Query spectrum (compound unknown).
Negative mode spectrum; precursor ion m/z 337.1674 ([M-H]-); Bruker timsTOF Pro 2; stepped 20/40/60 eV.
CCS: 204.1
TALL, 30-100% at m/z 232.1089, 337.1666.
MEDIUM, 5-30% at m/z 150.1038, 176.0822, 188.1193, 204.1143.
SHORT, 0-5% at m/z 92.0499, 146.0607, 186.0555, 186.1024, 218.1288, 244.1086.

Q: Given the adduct [M-H]-, what is the neutral mass? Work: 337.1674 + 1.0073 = 338.1747 Da.
39 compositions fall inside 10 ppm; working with C19H22N4O2 (+1.2 ppm; RDBE 11).
Main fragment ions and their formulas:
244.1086 C13H14N3O2-, loss of C6H7N
232.1089 C12H14N3O2-, loss of C7H7N
204.1143 C11H14N3O-, loss of C8H7NO
188.1193 C11H14N3-, loss of C8H7NO2
186.1024 C11H12N3-, loss of C8H9NO2
176.0822 C9H10N3O-, loss of C10H11NO
150.1038 C8H12N3-, loss of C11H9NO2
Annotated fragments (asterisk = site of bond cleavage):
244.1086 *CC(CC(*)=O)C(=O)Nc1cc(C2CCCC2)[nH]n1
232.1089 *C(=O)CC(*)C(=O)Nc1cc(C2CCCC2)[nH]n1
176.0822 *C(=O)Nc1cc(C2CCCC2)[nH]n1
150.1038 *Nc1cc(C2CCCC2)[nH]n1
Note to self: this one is O=C(Nc1cc(C2CCCC2)[nH]n1)C1CC(=O)N(c2ccccc2)C1, C19H22N4O2.
